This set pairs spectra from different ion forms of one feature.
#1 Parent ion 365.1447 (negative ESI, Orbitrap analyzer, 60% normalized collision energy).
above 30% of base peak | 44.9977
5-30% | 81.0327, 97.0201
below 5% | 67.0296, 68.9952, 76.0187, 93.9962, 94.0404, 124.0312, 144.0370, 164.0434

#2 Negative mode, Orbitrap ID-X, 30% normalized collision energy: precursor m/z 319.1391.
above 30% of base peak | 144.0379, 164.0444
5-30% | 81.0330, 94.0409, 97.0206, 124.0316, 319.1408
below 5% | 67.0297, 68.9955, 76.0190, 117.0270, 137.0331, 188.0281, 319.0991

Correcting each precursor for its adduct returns 320.1465 from 365.1447 as [M+HCOO]-, 320.1464 from 319.1391 as [M-H]-.
FORMULA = C13H19F3N4O2
FRAGMENTS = from the [M+HCOO]- precursor, 94.0404 C4H4N3-; 81.0327 C3H3N3-
SMILES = CC1(C)CC(NC(=O)Nc2cnn(CC(F)(F)F)c2)CCO1
